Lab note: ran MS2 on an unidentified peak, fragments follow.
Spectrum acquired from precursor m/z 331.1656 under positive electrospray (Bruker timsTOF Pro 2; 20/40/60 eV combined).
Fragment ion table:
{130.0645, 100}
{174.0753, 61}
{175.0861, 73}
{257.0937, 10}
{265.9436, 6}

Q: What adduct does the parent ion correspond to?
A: [M+H]+
Q: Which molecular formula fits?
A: C18H22N2O4
Q: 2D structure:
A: C(=O)(CCC(=O)Nc1ccc(C)c(-c2ncco2)c1)OC(C)(C)C
